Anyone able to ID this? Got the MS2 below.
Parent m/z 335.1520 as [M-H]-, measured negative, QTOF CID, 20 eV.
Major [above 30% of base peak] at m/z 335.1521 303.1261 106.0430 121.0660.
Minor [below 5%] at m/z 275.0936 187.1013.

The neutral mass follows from [M-H]- as 335.1520 + 1.0073 = 336.1593 Da.
Accurate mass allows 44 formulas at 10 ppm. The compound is C19H20N4O2 (+1.9 ppm, 12 rings plus double bonds).
Annotated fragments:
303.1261 C18H15N4O-, loss of methanol (CH4O)
121.0660 C8H9O-, loss of C11H10N4O
Parts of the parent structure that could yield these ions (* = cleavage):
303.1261 *c1ccccc1CC(=O)Nc1cccc(-c2nncn2CC)c1
121.0660 *Cc1ccccc1OC
The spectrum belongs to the C19H20N4O2 compound CCn1cnnc1-c1cccc(NC(=O)Cc2ccccc2OC)c1.
